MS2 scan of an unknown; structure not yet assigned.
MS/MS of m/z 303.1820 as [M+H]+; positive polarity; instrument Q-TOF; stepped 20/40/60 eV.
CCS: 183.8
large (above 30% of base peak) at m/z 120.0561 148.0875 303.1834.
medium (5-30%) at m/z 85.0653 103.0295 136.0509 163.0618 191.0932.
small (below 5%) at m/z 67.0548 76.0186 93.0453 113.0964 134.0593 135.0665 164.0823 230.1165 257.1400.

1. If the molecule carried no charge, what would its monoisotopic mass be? 302.1743
2. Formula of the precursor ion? C16H23N4O2+
3. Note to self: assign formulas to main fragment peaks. 191.0932 C9H11N4O+; 120.0561 C6H6N3+; 103.0295 C6H3N2+
4. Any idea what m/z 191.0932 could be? C9H11N4O+
5. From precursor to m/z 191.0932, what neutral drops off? C7H12O
6. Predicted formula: C16H22N4O2
7. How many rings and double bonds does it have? 8
8. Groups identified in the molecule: aniline nitrogen; pyridine
9. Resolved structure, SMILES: n1c(-c2ccc(NCC)nc2)noc1C1(OCC)CCCC1
